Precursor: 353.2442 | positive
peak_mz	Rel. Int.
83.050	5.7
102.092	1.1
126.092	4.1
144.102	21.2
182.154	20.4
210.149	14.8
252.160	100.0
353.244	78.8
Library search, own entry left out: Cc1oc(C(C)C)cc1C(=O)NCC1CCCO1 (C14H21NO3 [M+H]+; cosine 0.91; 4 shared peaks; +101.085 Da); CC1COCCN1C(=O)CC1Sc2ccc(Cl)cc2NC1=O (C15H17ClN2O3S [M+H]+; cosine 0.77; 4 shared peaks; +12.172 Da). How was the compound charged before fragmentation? [M+H]+. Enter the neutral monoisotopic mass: 352.2362. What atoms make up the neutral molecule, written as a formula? C19H32N2O4. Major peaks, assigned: 252.160 C14H22NO3+, 182.154 C11H20NO+, 144.102 C7H14NO2+. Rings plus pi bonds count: 5. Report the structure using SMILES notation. CC(C)(C)C(=O)NC1CCC(C(=O)N2CCOC3(CCOC3)C2)CC1. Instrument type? Bruker timsTOF Pro 2. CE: 20 eV. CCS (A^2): 196.5.
